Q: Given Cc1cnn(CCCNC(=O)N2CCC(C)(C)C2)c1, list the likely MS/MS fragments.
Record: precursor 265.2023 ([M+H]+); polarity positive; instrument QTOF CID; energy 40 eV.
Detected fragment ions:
DOMINANT (>30%): m/z 123.0922; 126.0921; 166.0981; 100.1126
INTERMEDIATE (5-30%): m/z 95.0607; 183.1501; 83.0859; 83.0605
Ion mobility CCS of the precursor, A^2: 166.7
